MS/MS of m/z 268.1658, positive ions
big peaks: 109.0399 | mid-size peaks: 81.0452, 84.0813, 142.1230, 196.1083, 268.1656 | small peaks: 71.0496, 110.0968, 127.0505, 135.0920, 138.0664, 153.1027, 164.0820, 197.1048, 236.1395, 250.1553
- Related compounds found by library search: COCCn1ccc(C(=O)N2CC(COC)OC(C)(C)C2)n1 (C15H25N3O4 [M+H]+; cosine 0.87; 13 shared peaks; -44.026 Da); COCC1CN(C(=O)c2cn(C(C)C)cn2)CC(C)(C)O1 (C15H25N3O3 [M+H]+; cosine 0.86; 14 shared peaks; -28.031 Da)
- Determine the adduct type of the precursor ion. [M+H]+
- Formula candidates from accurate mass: C13H21N3O3 (+0.9 ppm), C8H22ClN7O (+4.1 ppm), C13H24ClF2N (+7.4 ppm), C13H21F4N (-9.3 ppm); 10 CHNOPSFCl formulas within 10 ppm
- Provide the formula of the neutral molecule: C13H21N3O3
- Major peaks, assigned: 196.1083 C9H14N3O2+, 109.0399 C5H5N2O+, 81.0452 C4H5N2+
- Enter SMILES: COCC1CN(C(=O)c2cn(C)cn2)CC(C)(C)O1
- Instrument: Bruker timsTOF Pro 2
- Collision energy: 20/40/60 eV combined
- Collision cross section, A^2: 161.6
